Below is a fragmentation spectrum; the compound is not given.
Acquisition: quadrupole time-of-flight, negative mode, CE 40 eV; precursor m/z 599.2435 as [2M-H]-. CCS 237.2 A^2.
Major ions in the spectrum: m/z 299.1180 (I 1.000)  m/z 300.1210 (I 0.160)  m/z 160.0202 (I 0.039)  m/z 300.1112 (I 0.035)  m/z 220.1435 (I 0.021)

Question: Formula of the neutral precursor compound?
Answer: C12H20N4O3S
Question: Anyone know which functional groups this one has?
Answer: amide, sulfonamide, pyrazole
Question: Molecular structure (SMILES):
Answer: NS(=O)(=O)c1cnn(CC(=O)NC2CCCCCC2)c1
Question: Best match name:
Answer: N-cycloheptyl-2-(4-sulfamoyl-1H-pyrazol-1-yl)acetamide
